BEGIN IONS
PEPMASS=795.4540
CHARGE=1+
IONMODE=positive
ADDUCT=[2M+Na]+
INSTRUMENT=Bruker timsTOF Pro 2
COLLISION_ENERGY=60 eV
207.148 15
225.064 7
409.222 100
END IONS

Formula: C21H30N4O3
Fragments: 409.222 C21H30N4NaO3+; 225.064 C11H10N2NaO2+; 207.148 C10H20N2NaO+
Smiles: CC(C)C(=O)NCC1CCCN(C(=O)NC2CCN(c3ccccc3)C2=O)C1
